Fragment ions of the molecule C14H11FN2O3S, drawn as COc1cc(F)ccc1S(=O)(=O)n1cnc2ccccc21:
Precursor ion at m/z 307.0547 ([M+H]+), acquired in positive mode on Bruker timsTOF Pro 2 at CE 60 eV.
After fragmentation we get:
HIGH:
95.029 [C6H4F+], 75.023 [C6H3+]
MID:
110.017 [C6H3FO+], 77.039 [C6H5+], 74.015 [C6H2+], 82.021 [C5H3F+], 97.045 [C6H6F+], 113.040 [C6H6FO+]
CCS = 160.9
